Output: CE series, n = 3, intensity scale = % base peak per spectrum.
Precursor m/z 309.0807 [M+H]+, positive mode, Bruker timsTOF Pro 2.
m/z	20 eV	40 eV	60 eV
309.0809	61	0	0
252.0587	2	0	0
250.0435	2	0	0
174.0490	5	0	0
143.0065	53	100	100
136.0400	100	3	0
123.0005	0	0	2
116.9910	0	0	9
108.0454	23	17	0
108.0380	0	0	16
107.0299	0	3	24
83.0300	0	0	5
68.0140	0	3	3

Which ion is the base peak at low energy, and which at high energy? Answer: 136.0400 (C7H6NO2+) and 143.0065 (C7H5ClF+), respectively.
Chemical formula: C15H14ClFN2O2
Elucidated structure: c1(Cl)cccc(F)c1CN(C)C(=O)c1conc1C1CC1
